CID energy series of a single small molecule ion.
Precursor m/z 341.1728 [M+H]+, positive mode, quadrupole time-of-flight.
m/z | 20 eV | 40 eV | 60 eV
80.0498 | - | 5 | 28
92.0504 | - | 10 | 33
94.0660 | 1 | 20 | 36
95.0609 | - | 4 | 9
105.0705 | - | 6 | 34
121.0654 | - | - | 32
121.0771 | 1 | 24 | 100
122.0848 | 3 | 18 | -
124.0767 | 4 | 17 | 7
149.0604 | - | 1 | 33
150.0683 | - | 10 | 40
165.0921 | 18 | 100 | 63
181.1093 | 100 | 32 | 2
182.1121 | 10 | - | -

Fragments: 181.1093 C8H13N4O+; 150.0683 C7H8N3O+; 94.0660 C6H8N+; 92.0504 C6H6N+; 80.0498 C5H6N+
Formula: C17H20N6O2
Smiles: COC1CN(Cc2nc(Cc3ccccc3)no2)CC1c1c[nH]nn1
